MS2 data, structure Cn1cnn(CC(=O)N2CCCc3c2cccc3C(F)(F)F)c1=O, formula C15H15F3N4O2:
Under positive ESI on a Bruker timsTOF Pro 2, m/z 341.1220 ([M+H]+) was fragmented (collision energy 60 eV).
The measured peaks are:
ABUNDANT (> 30 %): [112.051]
LESS ABUNDANT (5–30 %): [166.046 / 174.053 / 198.053 / 199.061 / 214.085]
LOW ABUNDANCE (≤ 5 %): [144.081 / 145.088 / 184.038 / 185.046 / 194.078 / 200.069]
CCS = 171.5
